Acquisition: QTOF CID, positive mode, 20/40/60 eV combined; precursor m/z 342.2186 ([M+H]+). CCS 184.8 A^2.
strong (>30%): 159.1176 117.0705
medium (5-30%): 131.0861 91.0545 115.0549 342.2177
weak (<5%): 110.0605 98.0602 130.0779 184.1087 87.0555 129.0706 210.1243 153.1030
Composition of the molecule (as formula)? C20H27N3O2. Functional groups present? urea; benzene ring. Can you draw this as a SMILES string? Cc1noc(C)c1CN(C)C(=O)NC(C)c1ccc2c(c1)CCCC2.
